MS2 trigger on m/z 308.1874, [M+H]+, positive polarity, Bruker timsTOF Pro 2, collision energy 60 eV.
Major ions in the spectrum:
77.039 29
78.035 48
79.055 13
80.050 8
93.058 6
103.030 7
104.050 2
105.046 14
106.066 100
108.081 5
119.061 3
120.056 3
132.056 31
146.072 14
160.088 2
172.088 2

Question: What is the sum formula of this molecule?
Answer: C18H21N5
Question: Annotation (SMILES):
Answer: CC(c1cccnc1)N1CCCN(c2ncccc2C#N)CC1
